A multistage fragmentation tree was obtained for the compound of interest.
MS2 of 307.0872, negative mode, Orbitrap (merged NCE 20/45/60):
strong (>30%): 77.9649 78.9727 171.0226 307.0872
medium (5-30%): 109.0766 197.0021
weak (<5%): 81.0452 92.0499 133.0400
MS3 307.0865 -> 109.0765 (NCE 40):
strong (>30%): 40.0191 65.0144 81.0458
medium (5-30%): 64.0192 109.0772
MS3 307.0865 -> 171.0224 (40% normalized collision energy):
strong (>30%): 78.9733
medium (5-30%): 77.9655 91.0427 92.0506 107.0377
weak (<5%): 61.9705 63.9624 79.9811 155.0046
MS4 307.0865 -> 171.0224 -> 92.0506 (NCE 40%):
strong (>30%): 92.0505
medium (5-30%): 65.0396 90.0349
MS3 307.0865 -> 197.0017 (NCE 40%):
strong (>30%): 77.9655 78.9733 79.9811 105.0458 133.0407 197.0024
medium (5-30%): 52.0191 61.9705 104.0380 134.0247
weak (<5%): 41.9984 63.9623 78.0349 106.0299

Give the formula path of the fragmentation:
C13H15N4O3S- -(C7H6N2O3S)-> C6H9N2-
C13H15N4O3S- -(C7H8N2O)-> C6H7N2O2S- -(HNO2S)-> C6H6N-
C13H15N4O3S- -(C6H10N2)-> C7H5N2O3S-
ADDUCT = [M-H]-
FORMULA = C13H16N4O3S
SMILES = CCn1ncc(C(=O)Nc2ccc(S(N)(=O)=O)cc2)c1C
